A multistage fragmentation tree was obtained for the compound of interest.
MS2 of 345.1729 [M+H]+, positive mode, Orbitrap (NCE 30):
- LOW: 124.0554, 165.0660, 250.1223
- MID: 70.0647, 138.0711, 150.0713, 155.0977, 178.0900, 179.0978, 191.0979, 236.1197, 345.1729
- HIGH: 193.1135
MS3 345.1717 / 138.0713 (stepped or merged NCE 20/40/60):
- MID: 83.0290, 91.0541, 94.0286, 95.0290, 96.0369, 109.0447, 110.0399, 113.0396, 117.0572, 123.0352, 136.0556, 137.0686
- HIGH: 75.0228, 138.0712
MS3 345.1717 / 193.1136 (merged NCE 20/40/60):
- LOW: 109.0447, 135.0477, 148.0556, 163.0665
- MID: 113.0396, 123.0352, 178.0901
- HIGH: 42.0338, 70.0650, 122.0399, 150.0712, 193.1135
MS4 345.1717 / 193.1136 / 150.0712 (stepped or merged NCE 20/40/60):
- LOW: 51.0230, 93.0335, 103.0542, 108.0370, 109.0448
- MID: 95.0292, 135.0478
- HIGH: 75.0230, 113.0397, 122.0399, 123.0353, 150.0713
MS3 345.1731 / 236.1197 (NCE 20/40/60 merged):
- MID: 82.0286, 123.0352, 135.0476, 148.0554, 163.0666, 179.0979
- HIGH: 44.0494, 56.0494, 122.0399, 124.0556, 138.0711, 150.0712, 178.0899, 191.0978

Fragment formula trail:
C18H22FN4O2+, minus C10H13N3O2 gives C8H9FN+
C18H22FN4O2+, minus C7H8N2O2 gives C11H14FN2+, minus C2H5N gives C9H9FN+
C18H22FN4O2+, minus C6H7NO gives C12H15FN3O+
{"formula": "C18H21FN4O2", "smiles": "CC(=NNC(=O)CN1CCN(c2ccc(F)cc2)CC1)c1ccco1"}
